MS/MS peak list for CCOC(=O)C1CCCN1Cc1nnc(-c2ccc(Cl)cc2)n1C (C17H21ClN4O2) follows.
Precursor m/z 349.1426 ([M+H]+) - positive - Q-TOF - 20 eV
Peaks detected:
HIGH (above 30% of base peak): 156.103, 349.143
MID (5-30%): 128.108, 275.107
LOW (below 5%): 206.048
